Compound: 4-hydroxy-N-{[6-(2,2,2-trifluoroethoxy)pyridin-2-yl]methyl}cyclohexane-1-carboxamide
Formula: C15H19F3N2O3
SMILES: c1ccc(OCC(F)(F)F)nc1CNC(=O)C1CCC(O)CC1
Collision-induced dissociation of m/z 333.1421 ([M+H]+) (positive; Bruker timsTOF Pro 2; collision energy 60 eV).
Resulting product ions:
Strong (>30%) at m/z 81.071; 79.054; 190.049.
Medium (5-30%) at m/z 127.036; 162.053; 107.038; 77.040; 121.053.
Weak (<5%) at m/z 142.047; 92.050; 93.058; 110.023.
